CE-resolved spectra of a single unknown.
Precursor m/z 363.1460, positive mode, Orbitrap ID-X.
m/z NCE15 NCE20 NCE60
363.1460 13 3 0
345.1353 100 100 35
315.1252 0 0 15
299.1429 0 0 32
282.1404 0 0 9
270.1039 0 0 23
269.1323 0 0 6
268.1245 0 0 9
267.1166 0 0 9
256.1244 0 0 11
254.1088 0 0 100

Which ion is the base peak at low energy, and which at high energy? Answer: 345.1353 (C17H18FN4O3+) and 254.1088 (C15H13FN3+), respectively.
- Precursor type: [M+H]+
- Molecular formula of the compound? C17H19FN4O4
- Structure, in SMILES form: CC(C)(O)c1ncc(-c2cc([N+](=O)[O-])c(N)c(C3CCCO3)c2F)cn1
